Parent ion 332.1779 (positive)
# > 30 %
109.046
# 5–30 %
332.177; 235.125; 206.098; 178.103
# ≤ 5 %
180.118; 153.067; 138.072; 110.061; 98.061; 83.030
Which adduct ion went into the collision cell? [M+H]+. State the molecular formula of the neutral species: C18H22FN3O2. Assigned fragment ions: 235.125 C13H16FN2O+, 206.098 C12H13FNO+, 109.046 C7H6F+. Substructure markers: 109.046 = fluorobenzyl. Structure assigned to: 1-cyclobutyl-3-[(3,5-dimethyl-1,2-oxazol-4-yl)methyl]-1-[(2-fluorophenyl)methyl]urea. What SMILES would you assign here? Cc1onc(C)c1CNC(=O)N(Cc1ccccc1F)C1CCC1. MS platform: Bruker timsTOF Pro 2. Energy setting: 20/40/60 eV combined. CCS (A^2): 176.1.
